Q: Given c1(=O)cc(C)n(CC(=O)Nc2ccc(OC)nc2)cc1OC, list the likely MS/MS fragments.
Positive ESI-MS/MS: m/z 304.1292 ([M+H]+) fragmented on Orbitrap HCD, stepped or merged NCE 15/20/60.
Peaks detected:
> 30 %:
152.0705 [C8H10NO2+] / 180.0656 [C9H10NO3+]
5–30 %:
122.0599 [C7H8NO+] / 304.1285 [C15H18N3O4+]
≤ 5 %:
94.0649 [C6H8N+]
